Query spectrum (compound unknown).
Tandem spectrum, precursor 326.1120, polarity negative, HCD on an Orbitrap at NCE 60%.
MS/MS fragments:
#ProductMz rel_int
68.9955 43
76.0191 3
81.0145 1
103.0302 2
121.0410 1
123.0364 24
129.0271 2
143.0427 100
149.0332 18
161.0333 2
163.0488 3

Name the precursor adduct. [M-H]-. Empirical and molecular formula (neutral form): C15H16F3N3O2. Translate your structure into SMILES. O(C)c1ccc(CNC(=O)Cn2nc(C(F)(F)F)cc2C)cc1.
